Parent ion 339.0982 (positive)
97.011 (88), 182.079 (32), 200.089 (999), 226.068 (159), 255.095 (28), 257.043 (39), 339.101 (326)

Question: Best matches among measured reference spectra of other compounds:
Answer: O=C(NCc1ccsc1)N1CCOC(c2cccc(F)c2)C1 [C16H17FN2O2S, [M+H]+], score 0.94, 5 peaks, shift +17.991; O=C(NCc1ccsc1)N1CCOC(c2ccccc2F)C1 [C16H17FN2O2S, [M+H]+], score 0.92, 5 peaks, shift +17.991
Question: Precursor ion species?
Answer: [M+H]+
Question: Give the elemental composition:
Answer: C16H16F2N2O2S
Question: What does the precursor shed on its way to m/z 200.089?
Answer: C6H5NOS
Question: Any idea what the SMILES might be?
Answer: O=C(NCc1ccsc1)N1CCOC(c2ccc(F)c(F)c2)C1
Question: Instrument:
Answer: Bruker timsTOF Pro 2
Question: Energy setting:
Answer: 20 eV
Question: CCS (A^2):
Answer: 177.9
